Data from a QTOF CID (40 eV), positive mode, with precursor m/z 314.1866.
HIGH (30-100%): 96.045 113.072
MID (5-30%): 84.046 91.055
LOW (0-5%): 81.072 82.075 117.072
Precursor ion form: [M+H]+. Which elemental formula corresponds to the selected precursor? C18H24N3O2+. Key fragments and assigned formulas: 113.072 C5H9N2O+, 96.045 C5H6NO+, 91.055 C7H7+. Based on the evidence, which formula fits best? C18H23N3O2. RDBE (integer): 9. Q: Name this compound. 3-[(1-benzylcyclobutyl)methyl]-1-[(5-methyl-1,2-oxazol-3-yl)methyl]urea. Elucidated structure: Cc1cc(CNC(=O)NCC2(Cc3ccccc3)CCC2)no1.
